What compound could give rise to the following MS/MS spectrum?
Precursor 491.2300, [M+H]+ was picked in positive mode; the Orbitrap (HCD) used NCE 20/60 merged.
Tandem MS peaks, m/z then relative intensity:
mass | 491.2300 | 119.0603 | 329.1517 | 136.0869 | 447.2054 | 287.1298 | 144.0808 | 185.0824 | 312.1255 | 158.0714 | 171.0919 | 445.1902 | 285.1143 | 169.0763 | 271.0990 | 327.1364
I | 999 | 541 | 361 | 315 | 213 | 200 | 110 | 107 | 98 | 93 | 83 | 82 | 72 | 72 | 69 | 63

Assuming [M+H]+, subtracting the adduct gives 491.2300 - 1.0073 = 490.2227 Da for the neutral.
For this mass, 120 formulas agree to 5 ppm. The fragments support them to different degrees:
C24H31FN4O6 -0.1 ppm, 93%
C28H26N8O -0.5 ppm, 100%
C18H32F2N10S2 +1.3 ppm, 100%
C17H31FN10O4S -1.5 ppm, 91%
Tie-break: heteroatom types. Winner C28H26N8O (-0.5 ppm, RDBE 20); runner-up C18H32F2N10S2 needs more element kinds.
Diagnostic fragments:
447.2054 C26H23N8+, loss of C2H4O
445.1902 C26H21N8+, loss of C2H6O
287.1298 C18H15N4+, loss of C10H12N4O
185.0824 C10H9N4+, loss of C18H18N4O
144.0808 C10H10N+, loss of C18H17N7O
Final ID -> Cc1ccc(-c2ncn(-c3ccc(Nc4nccc(-c5cccc(N6CCOCC6)c5)n4)cc3)n2)cn1 | C28H26N8O
